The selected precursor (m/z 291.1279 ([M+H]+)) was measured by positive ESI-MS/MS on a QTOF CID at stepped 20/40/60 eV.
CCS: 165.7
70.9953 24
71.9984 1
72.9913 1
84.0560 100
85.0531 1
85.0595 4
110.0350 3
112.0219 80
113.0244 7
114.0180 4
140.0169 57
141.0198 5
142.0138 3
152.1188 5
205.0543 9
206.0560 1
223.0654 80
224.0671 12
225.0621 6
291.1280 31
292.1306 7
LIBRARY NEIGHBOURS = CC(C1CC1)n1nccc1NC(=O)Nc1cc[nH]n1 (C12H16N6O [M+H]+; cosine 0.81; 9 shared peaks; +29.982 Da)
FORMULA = C14H18N4OS
GROUPS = amide, pyrazole, thiazole
SMILES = Cc1nc(CC(=O)Nc2ccnn2C2CCCC2)cs1
